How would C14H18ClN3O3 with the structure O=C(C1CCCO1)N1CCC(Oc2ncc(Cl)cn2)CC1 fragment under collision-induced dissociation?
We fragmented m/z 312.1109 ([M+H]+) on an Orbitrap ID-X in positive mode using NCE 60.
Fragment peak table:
m/z 42.0337|35 [C2H4N+] 43.0541|29 [C3H7+] 55.0540|163 [C4H7+] 56.0493|211 [C3H6N+] 67.0539|88 [C5H7+] 71.0488|96 [C4H7O+] 82.0649|31 [C5H8N+] 84.0805|999 [C5H10N+] 96.0805|36 [C6H10N+] 99.0438|72 [C5H7O2+] 110.0597|35 [C6H8NO+] 131.0004|164 [C4H4ClN2O+]
